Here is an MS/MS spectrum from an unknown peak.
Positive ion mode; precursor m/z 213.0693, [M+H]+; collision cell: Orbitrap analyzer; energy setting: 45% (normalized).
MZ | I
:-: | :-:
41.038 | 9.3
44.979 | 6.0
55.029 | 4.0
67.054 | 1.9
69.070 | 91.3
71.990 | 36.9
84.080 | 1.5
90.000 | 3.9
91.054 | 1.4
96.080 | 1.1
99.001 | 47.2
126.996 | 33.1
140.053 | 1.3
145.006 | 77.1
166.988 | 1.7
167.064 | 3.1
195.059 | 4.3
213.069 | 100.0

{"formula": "C9H12N2O2S", "smiles": "O=C(O)c1csc(NC2CCCC2)n1"}
